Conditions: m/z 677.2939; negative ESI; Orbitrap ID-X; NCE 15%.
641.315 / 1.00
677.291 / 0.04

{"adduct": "[M+Cl]-", "formula": "C32H50O13", "class": "Terpene glycosides", "smiles": "C=C1CC23CCC4C(C)(C(=O)O)CCCC4(C)C2CCC1(OC1OC(CO)C(O)C(O)C1OC1OC(CO)C(O)C(O)C1O)C3", "name": "Steviolbioside", "reported_from": "Stevia rebaudiana"}
